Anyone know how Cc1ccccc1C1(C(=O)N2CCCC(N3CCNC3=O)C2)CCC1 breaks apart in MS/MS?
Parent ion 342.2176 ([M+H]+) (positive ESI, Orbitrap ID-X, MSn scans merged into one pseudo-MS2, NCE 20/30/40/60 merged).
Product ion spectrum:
55.0542[4] [C4H7+] 56.0495[14] [C3H6N+] 63.0229[16] [C5H3+] 65.0385[18] [C5H5+] 79.0542[4] [C6H7+] 84.0807[37] [C5H10N+] 89.0386[27] [C7H5+] 91.0542[36] [C7H7+] 105.0698[19] [C8H9+] 115.0542[100] [C9H7+] 116.0620[5] [C9H8+] 117.0698[60] [C9H9+] 130.0777[6] [C10H10+] 145.1011[38] [C11H13+] 170.1289[43] [C8H16N3O+] 342.2175[4] [C20H28N3O2+]
